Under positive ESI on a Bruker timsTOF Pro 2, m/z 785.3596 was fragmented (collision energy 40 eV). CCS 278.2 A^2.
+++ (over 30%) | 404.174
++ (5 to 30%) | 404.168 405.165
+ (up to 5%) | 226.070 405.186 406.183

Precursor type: [2M+Na]+. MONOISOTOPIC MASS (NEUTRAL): 381.1835. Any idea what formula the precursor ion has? C34H54N10NaO6S2+. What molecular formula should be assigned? C17H27N5O3S. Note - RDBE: 7. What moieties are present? sulfonamide; imidazole; pyrazole. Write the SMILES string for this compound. CCn1cc(C2OCCCC2NS(=O)(=O)c2cn(CC(C)C)cn2)cn1. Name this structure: N-[(2R,3S)-2-(1-ethyl-1H-pyrazol-4-yl)oxan-3-yl]-1-(2-methylpropyl)-1H-imidazole-4-sulfonamide.
